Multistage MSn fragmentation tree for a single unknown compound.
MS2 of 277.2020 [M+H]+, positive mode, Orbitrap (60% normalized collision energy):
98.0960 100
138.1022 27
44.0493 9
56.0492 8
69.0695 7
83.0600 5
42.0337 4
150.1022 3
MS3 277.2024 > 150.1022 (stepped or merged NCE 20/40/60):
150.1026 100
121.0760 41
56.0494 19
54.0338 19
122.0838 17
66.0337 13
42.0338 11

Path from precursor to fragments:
C15H25N4O+ -(C7H13NO)-> C8H12N3+
Give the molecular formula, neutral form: C15H24N4O. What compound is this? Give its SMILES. CC(=O)N1CCC(CNc2cc(C)nc(CC)n2)CC1.
